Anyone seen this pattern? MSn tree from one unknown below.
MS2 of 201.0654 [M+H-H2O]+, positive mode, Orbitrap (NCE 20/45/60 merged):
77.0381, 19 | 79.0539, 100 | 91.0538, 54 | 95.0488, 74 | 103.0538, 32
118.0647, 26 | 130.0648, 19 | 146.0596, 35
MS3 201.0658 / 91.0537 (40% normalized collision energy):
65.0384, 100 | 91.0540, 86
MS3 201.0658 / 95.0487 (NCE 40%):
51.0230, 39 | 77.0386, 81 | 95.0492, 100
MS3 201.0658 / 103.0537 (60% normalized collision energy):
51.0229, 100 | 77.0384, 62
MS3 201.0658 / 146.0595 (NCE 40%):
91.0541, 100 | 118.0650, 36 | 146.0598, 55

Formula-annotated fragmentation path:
C11H9N2O2+, minus C4H2N2O2 gives C7H7+
C11H9N2O2+, minus C2HNO gives C9H8NO+
Q: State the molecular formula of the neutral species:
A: C11H10N2O3
Q: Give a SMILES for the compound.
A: Cc1ccc(-n2[nH]c(C(=O)O)cc2=O)cc1
